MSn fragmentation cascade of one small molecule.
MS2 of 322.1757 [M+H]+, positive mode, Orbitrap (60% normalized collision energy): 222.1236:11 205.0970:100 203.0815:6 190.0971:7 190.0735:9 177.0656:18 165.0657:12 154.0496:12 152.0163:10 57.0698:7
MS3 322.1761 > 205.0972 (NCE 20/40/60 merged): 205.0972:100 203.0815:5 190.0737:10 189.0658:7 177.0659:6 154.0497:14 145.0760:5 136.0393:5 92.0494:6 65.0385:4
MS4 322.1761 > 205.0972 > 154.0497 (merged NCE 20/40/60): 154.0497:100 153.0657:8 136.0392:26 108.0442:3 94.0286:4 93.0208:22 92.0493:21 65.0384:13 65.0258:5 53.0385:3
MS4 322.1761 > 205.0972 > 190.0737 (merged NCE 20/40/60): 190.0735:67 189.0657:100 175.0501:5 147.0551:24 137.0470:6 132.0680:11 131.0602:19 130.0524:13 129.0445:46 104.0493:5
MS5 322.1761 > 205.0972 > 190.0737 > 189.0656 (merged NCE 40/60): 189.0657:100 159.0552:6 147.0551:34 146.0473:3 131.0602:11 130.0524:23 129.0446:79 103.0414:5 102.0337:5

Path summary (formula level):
C16H24N3O4+ -(C5H11NO2)-> C11H13N2O2+ -(CH3)-> C10H10N2O2+ -(H)-> C10H9N2O2+
{"formula": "C16H23N3O4", "smiles": "COC(=O)c1ccc(N2CCC(NC(=O)OC(C)(C)C)C2)nc1"}
